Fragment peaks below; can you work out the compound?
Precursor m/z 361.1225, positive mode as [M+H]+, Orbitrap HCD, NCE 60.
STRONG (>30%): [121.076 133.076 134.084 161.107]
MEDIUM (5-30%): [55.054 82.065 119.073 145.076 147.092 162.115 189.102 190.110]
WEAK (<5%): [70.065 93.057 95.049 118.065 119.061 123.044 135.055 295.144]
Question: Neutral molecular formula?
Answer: C18H20N2O4S
Question: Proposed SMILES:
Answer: COc1ccc(S(=O)(=O)Nc2cccc(N3CCCCC3=O)c2)cc1
